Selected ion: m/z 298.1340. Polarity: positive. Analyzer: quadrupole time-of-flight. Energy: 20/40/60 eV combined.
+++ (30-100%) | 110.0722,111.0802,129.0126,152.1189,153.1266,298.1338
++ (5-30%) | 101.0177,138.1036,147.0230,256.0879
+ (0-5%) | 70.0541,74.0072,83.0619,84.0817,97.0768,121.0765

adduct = [M+H]+
formula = C12H19N5O2S
rdbe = 6
smiles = Cc1nn(C(C)C)c(C)c1NS(=O)(=O)c1cn(C)cn1
name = N-[3,5-dimethyl-1-(propan-2-yl)-1H-pyrazol-4-yl]-1-methyl-1H-imidazole-4-sulfonamide
